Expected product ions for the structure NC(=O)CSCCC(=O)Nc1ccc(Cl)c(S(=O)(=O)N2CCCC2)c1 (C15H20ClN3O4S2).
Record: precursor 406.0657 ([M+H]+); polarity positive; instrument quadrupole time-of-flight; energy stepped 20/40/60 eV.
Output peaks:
strong [> 30 %] | 118.0325 [C4H8NOS+],129.0012 [C5H5O2S+],261.0464 [C10H14ClN2O2S+],273.0464 [C11H14ClN2O2S+]
medium [5–30 %] | 70.0653 [C4H8N+],101.0060 [C4H5OS+],126.0111 [C6H5ClN+],146.0276 [C5H8NO2S+],361.0448 [C14H18ClN2O3S2+],406.0657 [C15H21ClN3O4S2+]
